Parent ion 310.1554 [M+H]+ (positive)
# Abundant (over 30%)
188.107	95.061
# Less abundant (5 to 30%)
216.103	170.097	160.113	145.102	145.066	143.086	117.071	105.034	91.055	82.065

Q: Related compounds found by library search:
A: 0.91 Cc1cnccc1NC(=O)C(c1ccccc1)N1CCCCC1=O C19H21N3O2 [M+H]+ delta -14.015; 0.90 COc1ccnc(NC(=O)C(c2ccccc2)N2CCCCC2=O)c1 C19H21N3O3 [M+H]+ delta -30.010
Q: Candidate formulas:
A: C18H19N3O2 (+1.3 ppm), C10H23N5O4S (+3.4 ppm), C13H20ClN7 (+4.1 ppm); 27 CHNOPSFCl formulas within 10 ppm
Q: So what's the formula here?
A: C18H19N3O2
Q: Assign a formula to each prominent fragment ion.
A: 188.107 C12H14NO+, 160.113 C11H14N+, 95.061 C5H7N2+, 91.055 C7H7+, 82.065 C5H8N+
Q: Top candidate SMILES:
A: O=C(Nc1ccncc1)C(c1ccccc1)N1CCCCC1=O
Q: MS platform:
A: Bruker timsTOF Pro 2
Q: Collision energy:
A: 40 eV
Q: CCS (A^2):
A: 177.0
